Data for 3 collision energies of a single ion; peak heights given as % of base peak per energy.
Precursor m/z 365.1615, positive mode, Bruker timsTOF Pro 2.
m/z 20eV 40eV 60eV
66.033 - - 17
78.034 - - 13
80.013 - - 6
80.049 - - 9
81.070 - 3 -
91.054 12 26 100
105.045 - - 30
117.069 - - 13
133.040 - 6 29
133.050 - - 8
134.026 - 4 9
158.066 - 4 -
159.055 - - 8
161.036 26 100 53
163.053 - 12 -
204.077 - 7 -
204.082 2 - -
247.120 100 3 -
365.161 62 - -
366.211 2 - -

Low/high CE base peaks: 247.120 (C12H15N4O2+) / 91.054 (C7H7+).
Adduct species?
[M+H]+
Neutral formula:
C20H20N4O3
Identify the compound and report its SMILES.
C(=O)(Cc1ccccc1)N1CCN(C(=O)c2cnc3onc(C)c3c2)CC1
